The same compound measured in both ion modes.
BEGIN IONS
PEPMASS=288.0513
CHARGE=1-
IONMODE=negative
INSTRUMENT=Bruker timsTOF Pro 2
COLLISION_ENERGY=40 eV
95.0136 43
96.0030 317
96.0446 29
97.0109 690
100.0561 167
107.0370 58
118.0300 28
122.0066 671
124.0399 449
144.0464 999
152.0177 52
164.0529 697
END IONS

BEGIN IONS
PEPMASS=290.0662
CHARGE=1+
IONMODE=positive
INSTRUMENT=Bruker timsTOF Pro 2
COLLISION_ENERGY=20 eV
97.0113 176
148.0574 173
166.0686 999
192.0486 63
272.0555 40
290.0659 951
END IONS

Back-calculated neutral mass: 289.0586 from 288.0513 as [M-H]-; 289.0589 from 290.0662 as [M+H]+.
Q: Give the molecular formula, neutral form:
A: C12H13F2NO3S
Q: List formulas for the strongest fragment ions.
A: from the [M-H]- precursor, 164.0529 C6H8F2NO2-, 144.0464 C6H7FNO2-, 124.0399 C6H6NO2-, 122.0066 C6H4NS-, 100.0561 C5H7FN-
Q: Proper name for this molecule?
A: rac-(3R,4R)-4-(difluoromethyl)-1-[2-(thiophen-2-yl)acetyl]pyrrolidine-3-carboxylic acid
Q: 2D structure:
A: O=C(O)C1CN(C(=O)Cc2cccs2)CC1C(F)F
